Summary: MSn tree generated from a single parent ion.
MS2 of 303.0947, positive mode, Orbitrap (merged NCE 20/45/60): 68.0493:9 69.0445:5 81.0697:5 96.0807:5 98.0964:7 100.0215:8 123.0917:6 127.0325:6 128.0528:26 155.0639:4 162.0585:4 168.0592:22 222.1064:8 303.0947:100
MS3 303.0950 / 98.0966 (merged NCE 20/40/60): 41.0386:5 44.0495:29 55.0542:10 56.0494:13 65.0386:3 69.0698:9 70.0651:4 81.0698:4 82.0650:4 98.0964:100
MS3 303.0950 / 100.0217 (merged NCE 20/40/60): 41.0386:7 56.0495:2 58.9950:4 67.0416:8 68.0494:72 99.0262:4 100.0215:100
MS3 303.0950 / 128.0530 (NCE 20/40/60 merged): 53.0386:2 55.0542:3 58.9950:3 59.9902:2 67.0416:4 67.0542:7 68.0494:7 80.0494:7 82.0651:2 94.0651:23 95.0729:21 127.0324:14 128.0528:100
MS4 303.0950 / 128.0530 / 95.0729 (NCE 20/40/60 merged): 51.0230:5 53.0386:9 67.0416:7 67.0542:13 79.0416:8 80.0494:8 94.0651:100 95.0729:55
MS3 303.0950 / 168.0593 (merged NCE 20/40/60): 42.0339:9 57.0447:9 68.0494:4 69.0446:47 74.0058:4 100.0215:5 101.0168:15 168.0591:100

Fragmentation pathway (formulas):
C11H19N4O2S2+, minus C5H7N3O2S2 gives C6H12N+
C11H19N4O2S2+, minus C7H13N3O2S gives C4H6NS+
C11H19N4O2S2+, minus C5H9N3O2S gives C6H10NS+, minus HS gives C6H9N+
C11H19N4O2S2+, minus C4H9NO2S gives C7H10N3S+
ADDUCT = [M+H]+
FORMULA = C11H18N4O2S2
SMILES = NS(=O)(=O)CC1CCCN(c2nc(C3CC3)ns2)C1
